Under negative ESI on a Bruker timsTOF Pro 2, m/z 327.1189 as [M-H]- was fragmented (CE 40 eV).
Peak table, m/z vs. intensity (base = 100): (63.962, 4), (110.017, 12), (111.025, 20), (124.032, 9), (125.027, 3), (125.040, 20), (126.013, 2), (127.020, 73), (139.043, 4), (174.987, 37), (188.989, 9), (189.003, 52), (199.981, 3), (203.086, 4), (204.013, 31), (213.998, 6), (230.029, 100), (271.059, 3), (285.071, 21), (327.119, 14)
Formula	C15H21FN2O3S
Groups	methoxy, tertiary amine, sulfonamide, benzene ring, piperidine, aryl fluoride
Smiles	C=CCN1CCC(NS(=O)(=O)c2ccc(F)c(OC)c2)CC1
